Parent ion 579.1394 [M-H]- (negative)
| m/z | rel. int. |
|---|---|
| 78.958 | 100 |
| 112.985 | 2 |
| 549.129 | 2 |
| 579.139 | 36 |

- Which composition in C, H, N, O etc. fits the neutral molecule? C23H26FN6O9P
- What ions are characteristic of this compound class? 78.958 = metaphosphate
- What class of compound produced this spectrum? Benzene and substituted derivatives / Aniline and substituted anilines
- Connectivity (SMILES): COc1cc(Nc2ncc(F)c(Nc3ccc4c(n3)N(COP(=O)(O)O)C(=O)C(C)(C)O4)n2)cc(OC)c1OC
- Give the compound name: Fostamatinib
- Instrument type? Orbitrap ID-X
- Which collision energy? 20% (normalized)
